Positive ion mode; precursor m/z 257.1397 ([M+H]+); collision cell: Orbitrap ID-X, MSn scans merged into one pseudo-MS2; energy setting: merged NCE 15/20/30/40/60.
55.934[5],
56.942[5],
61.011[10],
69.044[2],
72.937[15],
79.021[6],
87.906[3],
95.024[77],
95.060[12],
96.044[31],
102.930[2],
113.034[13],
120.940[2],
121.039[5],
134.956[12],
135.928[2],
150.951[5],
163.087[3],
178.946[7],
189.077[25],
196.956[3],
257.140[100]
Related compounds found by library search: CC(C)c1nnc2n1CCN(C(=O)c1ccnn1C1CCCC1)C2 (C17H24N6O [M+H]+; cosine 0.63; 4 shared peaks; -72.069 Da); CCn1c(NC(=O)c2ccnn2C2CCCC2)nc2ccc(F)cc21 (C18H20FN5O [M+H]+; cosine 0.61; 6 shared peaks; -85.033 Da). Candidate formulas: C14H16N4O (0.0 ppm), C10H21FO6 (+0.8 ppm), C6H18ClFN8 (-1.1 ppm), C14H24S2 (+1.9 ppm), C11H17FN4O2 (-4.4 ppm). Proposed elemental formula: C14H16N4O. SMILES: O=C(Nc1ccncc1)c1ccnn1C1CCCC1.
